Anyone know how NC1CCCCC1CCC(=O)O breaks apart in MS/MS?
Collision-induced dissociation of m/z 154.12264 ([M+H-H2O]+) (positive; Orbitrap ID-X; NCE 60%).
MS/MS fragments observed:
# m/z  intensità  assegnazione
41.03841  78  C3H5+
44.01288  68
55.05395  362  C4H7+
67.05385  999  C5H7+
91.05380  247  C7H7+
93.06947  197  C7H9+
95.04874  67  C6H7O+
95.08510  690  C7H11+
